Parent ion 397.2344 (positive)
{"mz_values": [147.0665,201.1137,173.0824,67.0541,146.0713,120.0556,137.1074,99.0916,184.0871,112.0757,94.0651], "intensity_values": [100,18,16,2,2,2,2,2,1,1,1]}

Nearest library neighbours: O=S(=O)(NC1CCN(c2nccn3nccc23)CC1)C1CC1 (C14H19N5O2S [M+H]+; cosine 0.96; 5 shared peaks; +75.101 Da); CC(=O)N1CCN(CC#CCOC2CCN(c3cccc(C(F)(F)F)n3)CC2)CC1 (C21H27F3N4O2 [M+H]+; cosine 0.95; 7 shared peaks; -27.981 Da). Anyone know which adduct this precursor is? [M+H]+. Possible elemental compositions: C17H33FN2O7 (-0.1 ppm), C21H28N6O2 (-0.6 ppm), C12H30FN10O2P (-0.9 ppm), C16H29ClN10 (+1.5 ppm); 33 CHNOPSFCl formulas within 5 ppm. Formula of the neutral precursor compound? C21H28N6O2. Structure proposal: CC(=O)N1CCN(CC#CCOC2CCN(c3nccn4nccc34)CC2)CC1. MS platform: Orbitrap ID-X. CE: 60% (normalized).
